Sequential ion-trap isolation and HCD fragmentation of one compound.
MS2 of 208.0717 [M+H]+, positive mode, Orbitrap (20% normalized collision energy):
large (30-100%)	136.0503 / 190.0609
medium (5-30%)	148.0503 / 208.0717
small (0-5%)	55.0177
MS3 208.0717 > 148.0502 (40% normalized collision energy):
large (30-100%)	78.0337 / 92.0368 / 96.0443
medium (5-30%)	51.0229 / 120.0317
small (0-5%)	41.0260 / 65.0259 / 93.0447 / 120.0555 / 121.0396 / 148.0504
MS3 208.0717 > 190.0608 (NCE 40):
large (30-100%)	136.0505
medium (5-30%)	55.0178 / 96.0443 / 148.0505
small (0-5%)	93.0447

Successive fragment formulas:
C9H10N3O3+ -(C2H4O2)-> C7H6N3O+
C9H10N3O3+ -(H2O)-> C9H8N3O2+
Based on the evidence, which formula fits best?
C9H9N3O3
Inferred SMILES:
O=C(O)CCn1nc2ccccn2c1=O
